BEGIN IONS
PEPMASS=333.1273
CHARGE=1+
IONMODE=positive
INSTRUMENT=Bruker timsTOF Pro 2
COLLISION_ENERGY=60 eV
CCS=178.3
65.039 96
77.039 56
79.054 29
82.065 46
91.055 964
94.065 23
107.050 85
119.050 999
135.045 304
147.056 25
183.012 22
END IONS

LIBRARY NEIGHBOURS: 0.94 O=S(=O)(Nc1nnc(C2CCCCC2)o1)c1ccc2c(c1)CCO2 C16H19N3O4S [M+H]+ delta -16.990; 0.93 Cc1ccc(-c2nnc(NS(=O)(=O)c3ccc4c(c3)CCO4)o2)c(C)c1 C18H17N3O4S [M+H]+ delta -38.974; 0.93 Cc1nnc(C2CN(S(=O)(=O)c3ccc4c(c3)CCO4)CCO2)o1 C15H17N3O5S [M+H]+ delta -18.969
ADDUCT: [M+H]+
NEUTRAL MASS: 332.1195
FORMULA: C17H20N2O3S
FRAGMENTS: 119.050 C8H7O+, 107.050 C7H7O+, 91.055 C7H7+, 82.065 C5H8N+, 77.039 C6H5+, 65.039 C5H5+
GROUPS: sulfonamide; benzene ring; piperidine
SMILES: O=S(=O)(c1ccc2c(c1)CCO2)N1CCC(n2cccc2)CC1
